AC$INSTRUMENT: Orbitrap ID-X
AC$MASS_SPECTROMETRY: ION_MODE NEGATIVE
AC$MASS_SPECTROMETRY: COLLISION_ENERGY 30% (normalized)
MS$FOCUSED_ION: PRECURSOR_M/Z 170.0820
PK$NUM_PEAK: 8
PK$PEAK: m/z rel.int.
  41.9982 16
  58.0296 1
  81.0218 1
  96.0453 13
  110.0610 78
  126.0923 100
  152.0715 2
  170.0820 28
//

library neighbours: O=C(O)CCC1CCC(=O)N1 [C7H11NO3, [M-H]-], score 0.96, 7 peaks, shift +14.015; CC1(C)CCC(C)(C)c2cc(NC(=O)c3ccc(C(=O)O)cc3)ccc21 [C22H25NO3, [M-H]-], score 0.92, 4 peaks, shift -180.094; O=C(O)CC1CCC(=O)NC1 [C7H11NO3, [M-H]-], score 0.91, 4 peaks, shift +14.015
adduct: [M-H]-
formula: C8H13NO3
fragments: 126.0923 C7H12NO-, 110.0610 C6H8NO-, 96.0453 C5H6NO-, 41.9982 CNO-
diagnostic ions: 41.9982 = cyanate
rdbe: 3
smiles: OC(=O)CCC1(C)CCC(=O)N1
